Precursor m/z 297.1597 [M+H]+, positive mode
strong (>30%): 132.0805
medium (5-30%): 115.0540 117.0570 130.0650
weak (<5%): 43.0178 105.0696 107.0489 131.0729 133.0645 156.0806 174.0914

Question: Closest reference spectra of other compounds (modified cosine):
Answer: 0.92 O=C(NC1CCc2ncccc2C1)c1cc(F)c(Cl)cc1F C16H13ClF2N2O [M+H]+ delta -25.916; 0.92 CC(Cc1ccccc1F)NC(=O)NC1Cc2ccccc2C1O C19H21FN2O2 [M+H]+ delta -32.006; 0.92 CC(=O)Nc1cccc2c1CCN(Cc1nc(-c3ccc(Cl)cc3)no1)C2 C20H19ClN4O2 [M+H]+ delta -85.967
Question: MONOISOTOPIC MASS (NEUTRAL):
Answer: 296.1525
Question: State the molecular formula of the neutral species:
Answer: C18H20N2O2
Question: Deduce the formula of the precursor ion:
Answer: C18H21N2O2+
Question: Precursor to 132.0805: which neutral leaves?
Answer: C9H11NO2
Question: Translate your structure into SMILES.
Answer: CC(=O)N1CCC(NCc2cccc(O)c2)c2ccccc21
Question: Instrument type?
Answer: Orbitrap ID-X
Question: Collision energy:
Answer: NCE 60
